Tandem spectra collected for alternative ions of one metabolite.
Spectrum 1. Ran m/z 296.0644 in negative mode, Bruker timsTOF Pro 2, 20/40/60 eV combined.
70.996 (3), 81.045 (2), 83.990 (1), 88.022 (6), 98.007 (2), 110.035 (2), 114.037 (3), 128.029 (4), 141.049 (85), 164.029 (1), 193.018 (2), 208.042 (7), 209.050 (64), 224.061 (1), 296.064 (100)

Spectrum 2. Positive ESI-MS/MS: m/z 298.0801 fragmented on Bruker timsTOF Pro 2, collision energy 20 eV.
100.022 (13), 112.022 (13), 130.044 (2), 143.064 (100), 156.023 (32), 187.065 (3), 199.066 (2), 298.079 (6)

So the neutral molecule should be 297.0717 from 296.0644 as [M-H]-; 297.0728 from 298.0801 as [M+H]+.
Candidate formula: C11H15N5OS2. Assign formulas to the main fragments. from the [M-H]- precursor, 141.049 C6H9N2S-; 128.029 C4H6N3S-. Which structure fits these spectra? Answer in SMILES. CCc1nnc(NC(=O)N(C)Cc2scnc2C)s1.
